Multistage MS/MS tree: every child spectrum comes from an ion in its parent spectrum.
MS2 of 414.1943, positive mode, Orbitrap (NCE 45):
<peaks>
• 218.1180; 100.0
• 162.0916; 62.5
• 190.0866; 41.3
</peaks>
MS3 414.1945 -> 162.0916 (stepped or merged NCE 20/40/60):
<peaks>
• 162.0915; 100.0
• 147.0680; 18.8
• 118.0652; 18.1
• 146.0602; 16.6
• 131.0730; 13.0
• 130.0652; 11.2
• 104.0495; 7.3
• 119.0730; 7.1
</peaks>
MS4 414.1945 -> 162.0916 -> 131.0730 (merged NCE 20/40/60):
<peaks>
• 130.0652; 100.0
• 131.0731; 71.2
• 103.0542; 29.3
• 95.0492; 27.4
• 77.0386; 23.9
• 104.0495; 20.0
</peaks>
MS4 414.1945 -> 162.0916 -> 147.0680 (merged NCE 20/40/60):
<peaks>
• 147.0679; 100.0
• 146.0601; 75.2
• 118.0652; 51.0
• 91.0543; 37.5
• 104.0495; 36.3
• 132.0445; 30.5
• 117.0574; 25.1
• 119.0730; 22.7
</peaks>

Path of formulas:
C23H29ClN3O2+ -(C13H17ClN2O)-> C10H12NO+ -(CH3O)-> C9H9N+
C23H29ClN3O2+ -(C13H17ClN2O)-> C10H12NO+ -(CH3)-> C9H9NO+
Ionization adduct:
[M+H]+
Write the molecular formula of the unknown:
C23H28ClN3O2
Annotation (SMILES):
COc1cccc2c1CCC(=O)N2CCCN1CCN(c2cccc(Cl)c2)CC1
